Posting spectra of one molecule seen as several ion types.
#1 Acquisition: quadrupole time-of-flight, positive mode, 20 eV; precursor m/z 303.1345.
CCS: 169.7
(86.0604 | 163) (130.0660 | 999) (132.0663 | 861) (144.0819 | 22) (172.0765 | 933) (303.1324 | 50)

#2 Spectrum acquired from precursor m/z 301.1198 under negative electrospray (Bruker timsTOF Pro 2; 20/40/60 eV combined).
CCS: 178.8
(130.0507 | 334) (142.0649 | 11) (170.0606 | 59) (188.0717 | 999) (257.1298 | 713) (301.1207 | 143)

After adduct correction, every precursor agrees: 302.1272 from 303.1345 as [M+H]+, 302.1271 from 301.1198 as [M-H]-.
Question: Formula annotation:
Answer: C16H18N2O4
Question: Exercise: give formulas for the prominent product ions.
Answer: from the [M-H]- precursor, 257.1298 C15H17N2O2-, 170.0606 C11H8NO-, 130.0507 C5H8NO3-
Question: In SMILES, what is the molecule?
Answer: O=C(O)C1COCCN1C(=O)CCc1ccc2[nH]ccc2c1
